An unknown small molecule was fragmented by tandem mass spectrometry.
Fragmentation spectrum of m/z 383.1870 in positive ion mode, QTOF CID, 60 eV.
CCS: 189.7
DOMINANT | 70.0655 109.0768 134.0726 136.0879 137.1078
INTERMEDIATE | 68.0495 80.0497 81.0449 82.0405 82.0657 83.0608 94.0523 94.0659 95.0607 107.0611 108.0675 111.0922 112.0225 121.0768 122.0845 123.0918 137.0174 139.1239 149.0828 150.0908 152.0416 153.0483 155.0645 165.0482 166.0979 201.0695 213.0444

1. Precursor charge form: [M+H]+
2. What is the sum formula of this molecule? C16H26N6O3S
3. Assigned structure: CCc1nn(C)c(CC)c1S(=O)(=O)NC1CCCn2nc(COC)nc21
